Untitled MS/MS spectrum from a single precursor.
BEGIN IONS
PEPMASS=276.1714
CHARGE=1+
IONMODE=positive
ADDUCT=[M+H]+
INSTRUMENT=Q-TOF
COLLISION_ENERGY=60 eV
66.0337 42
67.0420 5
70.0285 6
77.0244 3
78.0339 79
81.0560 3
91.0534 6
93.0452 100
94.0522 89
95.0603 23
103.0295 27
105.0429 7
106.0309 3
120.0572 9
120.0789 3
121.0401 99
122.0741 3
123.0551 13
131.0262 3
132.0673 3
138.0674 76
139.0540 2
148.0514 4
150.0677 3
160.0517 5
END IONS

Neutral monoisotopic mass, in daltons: 275.1634. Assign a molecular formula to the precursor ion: C15H22N3O2+. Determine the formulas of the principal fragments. 121.0401 C6H5N2O+; 94.0522 C5H6N2+; 93.0452 C5H5N2+. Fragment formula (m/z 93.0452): C5H5N2+. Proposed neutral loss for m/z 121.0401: C9H17NO. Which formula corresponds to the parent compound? C15H21N3O2. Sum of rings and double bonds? 7. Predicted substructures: amide, pyridine. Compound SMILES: CC(C)(C)C(=O)Nc1ccc(C(=O)NCC2CC2)cn1.
